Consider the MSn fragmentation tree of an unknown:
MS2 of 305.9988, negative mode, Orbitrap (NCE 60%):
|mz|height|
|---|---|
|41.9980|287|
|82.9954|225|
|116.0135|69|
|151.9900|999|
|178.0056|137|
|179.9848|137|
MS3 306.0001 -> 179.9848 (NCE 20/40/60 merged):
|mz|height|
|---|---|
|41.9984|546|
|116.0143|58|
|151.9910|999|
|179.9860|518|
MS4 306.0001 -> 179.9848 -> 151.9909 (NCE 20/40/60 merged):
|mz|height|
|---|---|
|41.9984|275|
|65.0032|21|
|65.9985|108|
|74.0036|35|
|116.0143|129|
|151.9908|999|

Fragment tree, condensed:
C14H9ClNO3S- -(C6H6OS)-> C8H3ClNO2- -(CO)-> C7H3ClNO-
{"adduct": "[M-H]-", "formula": "C14H10ClNO3S", "smiles": "O=C(CC1(O)C(=O)Nc2ccc(Cl)cc21)c1cccs1"}
